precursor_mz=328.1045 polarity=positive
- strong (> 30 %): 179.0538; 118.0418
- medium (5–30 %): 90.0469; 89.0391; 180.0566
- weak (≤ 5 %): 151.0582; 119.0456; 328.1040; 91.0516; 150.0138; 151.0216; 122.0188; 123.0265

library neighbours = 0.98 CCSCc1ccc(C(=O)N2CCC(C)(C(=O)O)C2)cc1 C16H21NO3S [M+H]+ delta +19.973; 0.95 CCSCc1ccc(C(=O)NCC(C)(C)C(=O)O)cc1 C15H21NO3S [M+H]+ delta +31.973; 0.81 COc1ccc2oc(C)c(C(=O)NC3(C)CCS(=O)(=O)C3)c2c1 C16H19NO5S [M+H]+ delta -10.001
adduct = [M+H]+
formula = C15H21NO3S2
fragments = 179.0538 C10H11OS+; 118.0418 C8H6O+; 90.0469 C7H6+
smiles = CCSCc1ccc(C(=O)N2CCCS(=O)(=O)CC2)cc1
instrument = Bruker timsTOF Pro 2
collision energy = 20/40/60 eV combined
ccs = 179.2
